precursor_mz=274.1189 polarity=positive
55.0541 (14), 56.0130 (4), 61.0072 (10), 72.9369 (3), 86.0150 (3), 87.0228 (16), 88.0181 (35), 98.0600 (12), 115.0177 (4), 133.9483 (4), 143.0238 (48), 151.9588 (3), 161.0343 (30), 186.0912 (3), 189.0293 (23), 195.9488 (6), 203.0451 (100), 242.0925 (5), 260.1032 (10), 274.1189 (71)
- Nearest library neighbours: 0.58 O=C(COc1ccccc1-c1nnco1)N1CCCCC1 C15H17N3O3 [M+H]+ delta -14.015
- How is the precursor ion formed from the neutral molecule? [M+H]+
- Formula: C14H15N3O3
- Structure, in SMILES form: COC(=O)c1n[nH]c2ccc(C(=O)N3CCCC3)cc12
- MS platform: Orbitrap ID-X, MSn scans merged into one pseudo-MS2
- Collision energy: stepped or merged NCE 20/30/40/60
